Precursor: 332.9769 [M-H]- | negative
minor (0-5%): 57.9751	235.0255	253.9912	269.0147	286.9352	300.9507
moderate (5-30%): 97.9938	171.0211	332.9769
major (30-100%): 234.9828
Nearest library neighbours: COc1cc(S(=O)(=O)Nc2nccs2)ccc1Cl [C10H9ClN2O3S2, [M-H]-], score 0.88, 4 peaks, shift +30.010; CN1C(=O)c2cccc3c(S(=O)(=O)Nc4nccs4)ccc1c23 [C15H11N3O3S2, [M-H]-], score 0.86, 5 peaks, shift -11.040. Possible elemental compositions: C11H11ClN2O4S2 (-2.1 ppm), C10H14ClF2O2PS2 (+3.7 ppm), C8H12ClO10P (-4.4 ppm); 55 CHNOPSFCl formulas within 5 ppm. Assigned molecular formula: C11H11ClN2O4S2. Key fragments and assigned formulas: 300.9507 C10H6ClN2O3S2-; 171.0211 C8H8ClO2-; 97.9938 C3H2N2S-. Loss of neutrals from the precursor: CH4O (methanol) to 300.9507. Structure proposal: COc1cc(S(=O)(=O)Nc2nccs2)c(OC)cc1Cl. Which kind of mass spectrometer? Orbitrap ID-X. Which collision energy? 30% (normalized).
